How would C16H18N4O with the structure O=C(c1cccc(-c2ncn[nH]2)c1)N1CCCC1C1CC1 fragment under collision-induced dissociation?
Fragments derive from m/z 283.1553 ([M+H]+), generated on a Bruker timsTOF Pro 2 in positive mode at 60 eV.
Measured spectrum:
30-100%:
90.034 [C6H4N+], 117.046, 144.057 [C8H6N3+]
5-30%:
89.040 [C7H5+], 102.035 [C7H4N+]
0-5%:
75.024 [C6H3+], 116.050 [C8H6N+], 172.051 [C9H6N3O+]
